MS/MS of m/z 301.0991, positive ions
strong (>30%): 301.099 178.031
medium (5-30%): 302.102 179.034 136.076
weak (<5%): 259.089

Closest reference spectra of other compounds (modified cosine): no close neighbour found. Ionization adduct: [M+H]+. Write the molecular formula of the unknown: C16H13FN2O3. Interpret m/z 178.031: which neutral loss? C7H9NO. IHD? 11. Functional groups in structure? imide, benzene ring, aryl fluoride. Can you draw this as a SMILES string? O=C1c2ccc(F)cc2C(=O)N1Cc1noc2c1CCCC2. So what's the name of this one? 5-fluoro-2-[(4,5,6,7-tetrahydro-1,2-benzoxazol-3-yl)methyl]-2,3-dihydro-1H-isoindole-1,3-dione. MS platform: Bruker timsTOF Pro 2. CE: 20 eV. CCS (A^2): 165.3.
